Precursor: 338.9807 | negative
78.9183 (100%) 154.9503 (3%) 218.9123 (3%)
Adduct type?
[M-H]-
Molecular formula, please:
C13H13BrN2O2S
Fragmentation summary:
218.9123 C6H4BrO2S-, 78.9183 Br-
Which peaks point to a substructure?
78.9183 = bromide
2D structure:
CC(NS(=O)(=O)c1cccc(Br)c1)c1ccncc1
Instrument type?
Bruker timsTOF Pro 2
Which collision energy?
60 eV
CCS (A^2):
165.2
